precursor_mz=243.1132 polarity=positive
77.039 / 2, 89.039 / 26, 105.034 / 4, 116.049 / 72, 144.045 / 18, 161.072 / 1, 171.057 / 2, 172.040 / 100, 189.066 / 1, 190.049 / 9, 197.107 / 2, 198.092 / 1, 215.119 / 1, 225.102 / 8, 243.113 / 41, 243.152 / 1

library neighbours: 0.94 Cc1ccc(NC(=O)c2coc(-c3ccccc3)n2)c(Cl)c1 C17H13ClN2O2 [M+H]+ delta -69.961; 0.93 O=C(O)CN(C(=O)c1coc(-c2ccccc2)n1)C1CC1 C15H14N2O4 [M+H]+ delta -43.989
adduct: [M+H-NH3]+
formula: C14H17N3O2
smiles: CC(C)(N)CNC(=O)c1coc(-c2ccccc2)n1
name: N-(2-amino-2-methylpropyl)-2-phenyl-1,3-oxazole-4-carboxamide
instrument: Bruker timsTOF Pro 2
collision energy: 20/40/60 eV combined
ccs: 159.8
